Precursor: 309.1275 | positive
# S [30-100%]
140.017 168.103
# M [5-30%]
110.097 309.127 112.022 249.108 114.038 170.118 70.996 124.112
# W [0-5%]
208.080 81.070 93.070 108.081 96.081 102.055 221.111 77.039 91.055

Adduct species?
[M+H]+
Theoretical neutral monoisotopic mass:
308.1195
Formulas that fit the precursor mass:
C15H18ClFN4 (-0.6 ppm), C15H20N2O3S (+2.5 ppm), C14H25ClO3S (-3.5 ppm), C7H16F4N6O3 (-5.8 ppm); 41 CHNOPSFCl formulas within 10 ppm
Empirical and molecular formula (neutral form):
C15H20N2O3S
m/z 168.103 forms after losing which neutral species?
C6H7NOS
Enter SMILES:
COC(=O)C1C2CCCC2CN1C(=O)c1sc(C)nc1C
Instrument:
Bruker timsTOF Pro 2
Which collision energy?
40 eV
Collision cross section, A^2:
173.3
